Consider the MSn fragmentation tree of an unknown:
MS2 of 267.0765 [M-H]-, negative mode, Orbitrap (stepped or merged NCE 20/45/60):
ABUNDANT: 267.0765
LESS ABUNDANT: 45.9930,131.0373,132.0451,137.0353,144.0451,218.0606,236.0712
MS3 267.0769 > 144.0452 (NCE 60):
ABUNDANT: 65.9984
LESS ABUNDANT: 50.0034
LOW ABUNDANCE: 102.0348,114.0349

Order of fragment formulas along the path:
C15H11N2O3- -(C6H5NO2)-> C9H6NO-
Question: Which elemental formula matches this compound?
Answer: C15H12N2O3
Question: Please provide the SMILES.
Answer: O=C(C=CNc1cccc([N+](=O)[O-])c1)c1ccccc1
